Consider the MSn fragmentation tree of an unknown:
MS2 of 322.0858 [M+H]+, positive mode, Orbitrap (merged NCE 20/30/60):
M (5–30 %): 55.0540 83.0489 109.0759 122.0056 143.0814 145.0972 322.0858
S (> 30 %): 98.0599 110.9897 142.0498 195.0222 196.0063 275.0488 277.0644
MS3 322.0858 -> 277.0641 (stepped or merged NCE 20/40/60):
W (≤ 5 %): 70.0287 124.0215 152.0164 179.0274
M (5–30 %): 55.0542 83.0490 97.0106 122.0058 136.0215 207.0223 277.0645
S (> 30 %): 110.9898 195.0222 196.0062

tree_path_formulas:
C14H16N3O4S+ -(CH3NO)-> C13H13N2O3S+
Q: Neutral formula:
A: C14H15N3O4S
Q: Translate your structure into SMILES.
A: NC(=O)C1(O)CCN(C(=O)c2cc(-c3cccs3)on2)CC1
